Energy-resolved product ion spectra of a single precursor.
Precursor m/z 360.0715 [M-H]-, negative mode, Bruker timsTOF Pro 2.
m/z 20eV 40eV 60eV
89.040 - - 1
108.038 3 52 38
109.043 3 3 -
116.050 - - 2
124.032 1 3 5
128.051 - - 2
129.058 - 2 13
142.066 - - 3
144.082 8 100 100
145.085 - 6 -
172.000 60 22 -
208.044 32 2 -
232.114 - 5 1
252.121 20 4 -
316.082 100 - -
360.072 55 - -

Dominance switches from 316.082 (C17H15FNO2S-) to 144.082 (C10H10N-) across the collision energy range.
Q: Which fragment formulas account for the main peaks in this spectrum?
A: 316.082 C17H15FNO2S-, 208.044 C10H10NO2S-, 172.000 C7H5FO2S-, 144.082 C10H10N-, 108.038 C7H5F-
Q: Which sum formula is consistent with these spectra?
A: C18H16FNO4S
Q: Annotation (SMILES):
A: Cc1cc(F)c(S(=O)(=O)N2CC3(CC3)c3ccccc32)cc1C(=O)O
